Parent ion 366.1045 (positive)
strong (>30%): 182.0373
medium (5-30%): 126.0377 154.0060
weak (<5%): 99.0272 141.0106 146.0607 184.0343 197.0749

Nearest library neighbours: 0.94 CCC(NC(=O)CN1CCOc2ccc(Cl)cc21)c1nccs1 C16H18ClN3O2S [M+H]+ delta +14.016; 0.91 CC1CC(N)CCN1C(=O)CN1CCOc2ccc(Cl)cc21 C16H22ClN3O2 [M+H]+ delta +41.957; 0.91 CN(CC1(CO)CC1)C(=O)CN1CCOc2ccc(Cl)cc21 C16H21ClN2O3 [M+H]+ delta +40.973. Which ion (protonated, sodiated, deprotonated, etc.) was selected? [M+H]+. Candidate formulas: C15H14ClF2N7 (+1.4 ppm), C17H20ClN3O2S (+2.0 ppm), C19H21Cl2NO2 (+6.3 ppm), C12H18ClF2N7S (-7.9 ppm); 115 CHNOPSFCl formulas within 10 ppm. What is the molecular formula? C17H20ClN3O2S. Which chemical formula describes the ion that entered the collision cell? C17H21ClN3O2S+. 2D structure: N1(CC(=O)N(C)Cc2ncc(CC)s2)CCOc2ccc(Cl)cc21. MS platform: Bruker timsTOF Pro 2. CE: 40 eV. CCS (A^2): 174.9.
